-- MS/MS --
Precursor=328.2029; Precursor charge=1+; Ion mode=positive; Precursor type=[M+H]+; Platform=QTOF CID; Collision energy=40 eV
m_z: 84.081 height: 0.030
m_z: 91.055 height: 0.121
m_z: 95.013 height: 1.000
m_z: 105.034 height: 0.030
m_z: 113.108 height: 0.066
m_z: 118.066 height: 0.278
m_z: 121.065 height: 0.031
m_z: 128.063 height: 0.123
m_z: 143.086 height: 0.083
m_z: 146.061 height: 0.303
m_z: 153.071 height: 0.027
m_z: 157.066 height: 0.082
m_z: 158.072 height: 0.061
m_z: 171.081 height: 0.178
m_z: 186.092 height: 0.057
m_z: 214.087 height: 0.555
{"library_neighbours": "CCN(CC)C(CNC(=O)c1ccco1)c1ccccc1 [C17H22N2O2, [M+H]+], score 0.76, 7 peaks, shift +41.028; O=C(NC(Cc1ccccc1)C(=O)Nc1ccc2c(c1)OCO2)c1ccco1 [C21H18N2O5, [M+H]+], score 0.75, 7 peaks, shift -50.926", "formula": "C19H25N3O2", "name": "N-({4-[(4-ethylpiperazin-1-yl)methyl]phenyl}methyl)furan-2-carboxamide", "smiles": "CCN1CCN(Cc2ccc(CNC(=O)c3ccco3)cc2)CC1"}
